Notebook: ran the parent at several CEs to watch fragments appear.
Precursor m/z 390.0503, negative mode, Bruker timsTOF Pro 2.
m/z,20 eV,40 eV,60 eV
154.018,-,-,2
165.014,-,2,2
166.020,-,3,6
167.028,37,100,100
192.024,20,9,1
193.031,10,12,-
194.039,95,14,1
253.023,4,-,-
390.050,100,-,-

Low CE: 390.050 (C16H13FN5O2S2-) most intense. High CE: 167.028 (C7H7N2OS-) most intense.
Which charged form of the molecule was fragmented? [M-H]-
Base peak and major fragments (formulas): 167.028 C7H7N2OS-
Formula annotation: C16H14FN5O2S2
Give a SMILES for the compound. c1(NC(=O)c2nnc(CSc3nc(C)c(C)c(O)n3)s2)ccc(F)cc1
